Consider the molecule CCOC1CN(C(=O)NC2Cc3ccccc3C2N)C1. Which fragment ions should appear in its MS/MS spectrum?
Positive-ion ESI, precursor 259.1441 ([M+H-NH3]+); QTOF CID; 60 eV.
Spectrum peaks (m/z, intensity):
77.039 / 347 [C6H5+] | 91.055 / 150 [C7H7+] | 101.039 / 125 [C8H5+] | 115.055 / 1000 [C9H7+] | 117.069 / 28 [C9H9+] | 127.054 / 103 | 129.070 / 35 | 130.066 / 489 [C9H8N+] | 142.066 / 124 [C10H8N+] | 154.066 / 93 | 157.089 / 115
CCS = 171.4
